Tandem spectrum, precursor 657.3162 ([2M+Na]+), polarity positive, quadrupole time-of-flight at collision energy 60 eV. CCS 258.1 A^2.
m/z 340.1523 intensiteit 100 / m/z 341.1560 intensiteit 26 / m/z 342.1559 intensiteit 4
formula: C18H23NO4
fragments: 340.1523 C18H23NNaO4+
rdbe: 8
